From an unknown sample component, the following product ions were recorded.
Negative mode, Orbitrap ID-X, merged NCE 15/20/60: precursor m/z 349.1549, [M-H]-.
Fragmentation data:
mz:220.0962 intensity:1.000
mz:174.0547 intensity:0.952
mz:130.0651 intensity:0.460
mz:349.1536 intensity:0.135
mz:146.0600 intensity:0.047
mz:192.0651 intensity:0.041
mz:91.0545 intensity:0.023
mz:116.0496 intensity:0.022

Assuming [M-H]-, what neutral mass results? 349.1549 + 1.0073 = 350.1622 Da.
Searched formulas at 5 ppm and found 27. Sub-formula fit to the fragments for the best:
C15H23N6O2P +0.5 ppm, 59%
C11H20F2N8O3 -1.3 ppm, 63%
C19H24F2N2S -1.9 ppm, 61%
C21H22N2O3 -2.5 ppm, 100%
C12H24FN6O3P -2.8 ppm, 63%
Selected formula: C21H22N2O3 (error -2.5 ppm, RDBE 12).
Explaining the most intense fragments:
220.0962 C12H14NO3-, loss of C9H7N
192.0651 C10H10NO3-, loss of C11H11N
174.0547 C10H8NO2-, loss of C11H13NO
146.0600 C9H8NO-, loss of C12H13NO2
130.0651 C9H8N-, loss of C12H13NO3
Fragmentation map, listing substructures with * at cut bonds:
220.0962 *C(NC(=O)c1ccc(C)cc1)C(=O)OCC
192.0651 *OC(=O)C(*)NC(=O)c1ccc(C)cc1
174.0547 *C(=O)C(*)NC(=O)c1ccc(C)cc1
146.0600 *C(*)NC(=O)c1ccc(C)cc1
What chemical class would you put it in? Benzenoids > Benzene and substituted derivatives > Benzoic acids and derivatives
Pretty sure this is c1(CC(NC(=O)c2ccc(C)cc2)C(=O)OCC)c[nH]c2ccccc12 - formula checks out as C21H22N2O3.
